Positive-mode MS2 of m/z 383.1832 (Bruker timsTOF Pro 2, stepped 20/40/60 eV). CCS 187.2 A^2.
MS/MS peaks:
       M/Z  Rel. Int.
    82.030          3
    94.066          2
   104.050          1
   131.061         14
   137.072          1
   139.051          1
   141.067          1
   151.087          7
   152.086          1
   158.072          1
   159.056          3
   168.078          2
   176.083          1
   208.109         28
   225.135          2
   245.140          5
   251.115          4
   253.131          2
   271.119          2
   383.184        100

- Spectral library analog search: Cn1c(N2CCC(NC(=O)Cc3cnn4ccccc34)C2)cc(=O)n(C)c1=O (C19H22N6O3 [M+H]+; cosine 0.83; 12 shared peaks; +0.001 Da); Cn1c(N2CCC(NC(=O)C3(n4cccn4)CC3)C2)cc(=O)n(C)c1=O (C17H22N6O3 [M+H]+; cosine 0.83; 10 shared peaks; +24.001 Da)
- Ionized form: [M+H]+
- Possible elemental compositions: C19H22N6O3 (+1.5 ppm), C23H26O5 (-5.5 ppm), C12H27N6O6P (+7.7 ppm), C17H32Cl2N2O3 (-8.0 ppm); 84 CHNOPSFCl formulas within 10 ppm
- So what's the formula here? C19H22N6O3
- Write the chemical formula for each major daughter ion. 251.115 C11H15N4O3+; 245.140 C13H17N4O+; 208.109 C10H14N3O2+; 131.061 C8H7N2+
- What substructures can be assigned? amide; benzene ring; pyrrolidine; pyrazole; pyrimidine
- Tentative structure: C(C(=O)NC1CCN(c2cc(=O)n(C)c(=O)n2C)C1)n1cc2ccccc2n1
